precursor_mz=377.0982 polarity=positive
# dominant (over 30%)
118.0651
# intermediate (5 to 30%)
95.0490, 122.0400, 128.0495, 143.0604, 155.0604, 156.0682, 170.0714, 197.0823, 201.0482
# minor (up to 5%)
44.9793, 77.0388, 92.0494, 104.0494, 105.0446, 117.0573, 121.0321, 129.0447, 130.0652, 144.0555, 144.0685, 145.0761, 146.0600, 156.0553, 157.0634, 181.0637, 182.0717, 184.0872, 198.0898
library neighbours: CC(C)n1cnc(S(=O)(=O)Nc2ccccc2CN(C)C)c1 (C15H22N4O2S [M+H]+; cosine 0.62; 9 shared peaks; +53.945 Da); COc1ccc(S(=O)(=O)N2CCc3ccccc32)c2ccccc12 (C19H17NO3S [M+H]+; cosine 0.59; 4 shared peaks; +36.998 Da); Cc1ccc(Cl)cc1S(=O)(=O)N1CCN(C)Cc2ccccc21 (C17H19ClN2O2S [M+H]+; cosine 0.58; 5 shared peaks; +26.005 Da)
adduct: [M+H]+
formula: C19H13FN6S
fragments: 155.0604 C10H7N2+, 143.0604 C9H7N2+, 128.0495 C9H6N+
smiles: c1ccc(-c2nnc3sc(-c4cnn(-c5ccccc5)c4C)nn23)cc1F
instrument: Orbitrap ID-X
collision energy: 60% (normalized)
